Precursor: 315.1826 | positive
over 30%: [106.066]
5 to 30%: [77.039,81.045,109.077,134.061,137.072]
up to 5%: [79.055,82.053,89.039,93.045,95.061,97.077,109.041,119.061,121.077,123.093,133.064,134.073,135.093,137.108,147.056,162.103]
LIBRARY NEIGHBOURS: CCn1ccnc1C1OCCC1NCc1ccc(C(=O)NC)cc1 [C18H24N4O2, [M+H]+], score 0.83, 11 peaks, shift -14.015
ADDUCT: [M+H]+
CANDIDATE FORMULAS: C17H22N4O2 (+3.3 ppm), C12H28FN2O4P (-5.6 ppm), C10H19FN10O (+8.2 ppm); 27 CHNOPSFCl formulas within 10 ppm
FORMULA: C17H22N4O2
RDBE: 9
GROUPS: amide; secondary amine; benzene ring; imidazole
SMILES: CCn1ccnc1C1OCCC1NCc1ccc(C(N)=O)cc1
INSTRUMENT: Bruker timsTOF Pro 2
COLLISION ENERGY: 60 eV
CCS: 170.0
